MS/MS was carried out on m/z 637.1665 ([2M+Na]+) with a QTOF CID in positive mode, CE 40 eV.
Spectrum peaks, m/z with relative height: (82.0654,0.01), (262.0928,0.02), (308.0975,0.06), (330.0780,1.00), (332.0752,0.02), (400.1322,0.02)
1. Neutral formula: C15H17NO4S
2. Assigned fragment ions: 330.0780 C15H17NNaO4S+
3. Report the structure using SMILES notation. C#CCCC(NS(=O)(=O)c1ccc2c(c1)CCC2)C(=O)O
4. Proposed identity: (2S)-2-(2,3-dihydro-1H-indene-5-sulfonamido)hex-5-ynoic acid
